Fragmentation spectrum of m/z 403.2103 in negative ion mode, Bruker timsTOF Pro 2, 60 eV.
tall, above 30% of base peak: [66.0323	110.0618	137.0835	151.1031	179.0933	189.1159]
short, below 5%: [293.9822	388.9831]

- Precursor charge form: [M+HCOO]-
- exact_mass_neutral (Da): 358.2117
- Formula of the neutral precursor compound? C18H26N6O2
- Predicted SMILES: CN(C)c1cc(N2CC(O)CC2CNC(=O)CCn2cccc2)ncn1
